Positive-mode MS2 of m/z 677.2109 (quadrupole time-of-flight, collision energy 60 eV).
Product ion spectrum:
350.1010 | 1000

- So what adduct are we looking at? [2M+Na]+
- What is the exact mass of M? 327.1107
- What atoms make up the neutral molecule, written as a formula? C18H17NO5
